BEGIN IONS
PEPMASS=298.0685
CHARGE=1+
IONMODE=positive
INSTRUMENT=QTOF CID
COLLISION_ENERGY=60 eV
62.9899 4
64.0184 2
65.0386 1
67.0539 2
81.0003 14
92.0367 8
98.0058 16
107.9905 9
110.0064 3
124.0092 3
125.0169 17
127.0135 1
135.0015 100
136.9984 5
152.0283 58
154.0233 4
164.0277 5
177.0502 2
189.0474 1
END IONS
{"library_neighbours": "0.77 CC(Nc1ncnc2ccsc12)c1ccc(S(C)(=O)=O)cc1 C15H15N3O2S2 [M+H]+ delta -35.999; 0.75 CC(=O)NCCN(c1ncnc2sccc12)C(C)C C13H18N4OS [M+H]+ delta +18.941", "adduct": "[M+H]+", "formula": "C12H15N3O2S2", "name": "N-[1-(1-methanesulfonylcyclopropyl)ethyl]thieno[3,2-d]pyrimidin-4-amine", "smiles": "CC(Nc1ncnc2ccsc12)C1(S(C)(=O)=O)CC1"}
